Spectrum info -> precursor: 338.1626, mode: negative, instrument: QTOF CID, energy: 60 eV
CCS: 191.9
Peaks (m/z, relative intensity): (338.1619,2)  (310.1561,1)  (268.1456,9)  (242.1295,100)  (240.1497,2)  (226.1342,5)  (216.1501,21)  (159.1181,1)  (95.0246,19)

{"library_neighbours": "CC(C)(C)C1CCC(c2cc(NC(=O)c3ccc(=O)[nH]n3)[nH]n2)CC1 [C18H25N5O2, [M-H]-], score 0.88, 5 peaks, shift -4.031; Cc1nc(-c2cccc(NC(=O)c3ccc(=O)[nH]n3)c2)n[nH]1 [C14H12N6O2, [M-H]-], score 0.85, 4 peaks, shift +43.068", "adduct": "[M-H]-", "formula": "C18H21N5O2", "fragments": "242.1295 C14H16N3O-, 226.1342 C14H16N3-, 216.1501 C13H18N3-, 95.0246 C4H3N2O-", "smiles": "c1(C23CC4CC(CC(C4)C2)C3)cc(NC(=O)c2ccc(=O)[nH]n2)n[nH]1"}
